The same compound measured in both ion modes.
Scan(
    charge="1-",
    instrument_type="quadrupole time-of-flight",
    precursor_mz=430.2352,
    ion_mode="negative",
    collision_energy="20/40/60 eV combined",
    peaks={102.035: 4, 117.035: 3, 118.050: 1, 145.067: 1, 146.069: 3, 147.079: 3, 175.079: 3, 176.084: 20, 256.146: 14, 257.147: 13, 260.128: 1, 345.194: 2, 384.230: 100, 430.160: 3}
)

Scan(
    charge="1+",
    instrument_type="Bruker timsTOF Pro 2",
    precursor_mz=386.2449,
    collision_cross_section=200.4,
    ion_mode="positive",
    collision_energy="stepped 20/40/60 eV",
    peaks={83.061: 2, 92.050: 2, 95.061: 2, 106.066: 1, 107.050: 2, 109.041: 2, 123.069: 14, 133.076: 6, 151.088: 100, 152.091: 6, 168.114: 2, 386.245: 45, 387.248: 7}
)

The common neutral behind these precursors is 385.2370 from 430.2352 as [M+HCOO]-, 385.2376 from 386.2449 as [M+H]+.
Proposed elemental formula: C22H31N3O3
Formula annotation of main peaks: from the [M+H]+ precursor, 151.088 C8H11N2O+, 133.076 C8H9N2+, 123.069 C7H9NO+
Best-matching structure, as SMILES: CCOc1ccc(C2(CNC(=O)c3cn(C)nc3C(C)C)CCOCC2)cc1
